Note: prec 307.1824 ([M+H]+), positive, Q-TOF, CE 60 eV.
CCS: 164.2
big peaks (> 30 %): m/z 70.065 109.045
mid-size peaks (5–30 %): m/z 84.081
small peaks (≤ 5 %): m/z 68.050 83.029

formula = C17H23FN2O2
smiles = O=C(C1CCCN1)N1CCC(OCc2ccccc2F)CC1
name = 4-[(2-fluorophenyl)methoxy]-1-[(2S)-pyrrolidine-2-carbonyl]piperidine
